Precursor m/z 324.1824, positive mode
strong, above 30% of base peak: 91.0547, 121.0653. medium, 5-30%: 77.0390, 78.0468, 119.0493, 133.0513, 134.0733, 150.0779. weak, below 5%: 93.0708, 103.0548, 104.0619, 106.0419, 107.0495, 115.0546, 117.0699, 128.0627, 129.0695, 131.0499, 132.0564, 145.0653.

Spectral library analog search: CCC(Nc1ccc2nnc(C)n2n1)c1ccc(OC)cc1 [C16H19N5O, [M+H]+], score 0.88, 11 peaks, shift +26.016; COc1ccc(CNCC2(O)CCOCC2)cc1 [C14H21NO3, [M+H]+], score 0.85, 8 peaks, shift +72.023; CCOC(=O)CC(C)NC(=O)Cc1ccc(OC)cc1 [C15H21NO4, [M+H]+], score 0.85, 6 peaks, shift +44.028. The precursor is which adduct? [M+H]+. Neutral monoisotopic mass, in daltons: 323.1746. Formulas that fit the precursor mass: C18H21N5O (+1.6 ppm), C18H29NS2 (+3.0 ppm), C13H21F4N5 (+5.6 ppm); 23 CHNOPSFCl formulas within 10 ppm. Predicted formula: C18H21N5O. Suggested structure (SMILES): COc1ccc(C2(CNc3ncnc4c3cnn4C)CCC2)cc1. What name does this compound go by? N-{[1-(4-methoxyphenyl)cyclobutyl]methyl}-1-methyl-1H-pyrazolo[3,4-d]pyrimidin-4-amine. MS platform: Bruker timsTOF Pro 2. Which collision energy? 60 eV. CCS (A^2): 175.5.
